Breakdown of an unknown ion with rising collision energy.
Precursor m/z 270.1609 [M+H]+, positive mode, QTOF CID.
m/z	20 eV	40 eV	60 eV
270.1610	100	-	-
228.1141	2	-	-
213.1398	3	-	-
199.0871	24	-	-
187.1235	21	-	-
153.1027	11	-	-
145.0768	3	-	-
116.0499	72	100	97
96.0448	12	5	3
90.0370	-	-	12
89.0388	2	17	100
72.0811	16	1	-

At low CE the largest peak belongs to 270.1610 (C16H20N3O+); by high CE, 89.0388 (C7H5+) is largest.
Q: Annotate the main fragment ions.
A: 199.0871 C12H11N2O+; 187.1235 C12H15N2+; 153.1027 C8H13N2O+; 116.0499 C8H6N+; 96.0448 C5H6NO+; 89.0388 C7H5+; 72.0811 C4H10N+
Q: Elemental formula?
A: C16H19N3O
Q: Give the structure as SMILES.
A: CCCN(Cc1ccc(C#N)cc1)Cc1cc(C)no1
